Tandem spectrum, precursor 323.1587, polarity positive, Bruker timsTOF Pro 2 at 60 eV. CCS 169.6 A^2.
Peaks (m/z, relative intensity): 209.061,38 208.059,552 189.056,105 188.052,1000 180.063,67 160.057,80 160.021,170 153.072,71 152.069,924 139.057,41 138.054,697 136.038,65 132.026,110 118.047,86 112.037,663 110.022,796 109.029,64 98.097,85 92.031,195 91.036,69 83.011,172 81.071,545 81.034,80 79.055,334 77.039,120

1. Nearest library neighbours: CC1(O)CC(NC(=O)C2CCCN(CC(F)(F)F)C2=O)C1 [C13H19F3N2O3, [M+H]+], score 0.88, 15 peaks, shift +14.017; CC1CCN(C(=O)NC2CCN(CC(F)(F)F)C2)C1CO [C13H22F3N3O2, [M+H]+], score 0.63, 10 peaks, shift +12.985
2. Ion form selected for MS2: [M+H]+
3. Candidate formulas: C14H21F3N2O3 (+3.1 ppm), C12H23F5N2S (+3.8 ppm), C16H22N2O5 (-4.5 ppm), C9H22N8O3S (-6.6 ppm), C7H18F4N8O2 (+7.9 ppm); 39 CHNOPSFCl formulas within 10 ppm
4. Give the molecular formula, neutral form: C14H21F3N2O3
5. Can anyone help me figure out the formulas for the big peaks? 188.052 C8H8F2NO2+, 152.069 C6H9F3N+, 138.054 C5H7F3N+, 112.037 C3H5F3N+, 110.022 C3H3F3N+
6. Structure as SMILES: O=C(NCC1CCCC1O)C1CCCN(CC(F)(F)F)C1=O
7. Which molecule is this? N-{[(1S,2R)-2-hydroxycyclopentyl]methyl}-2-oxo-1-(2,2,2-trifluoroethyl)piperidine-3-carboxamide
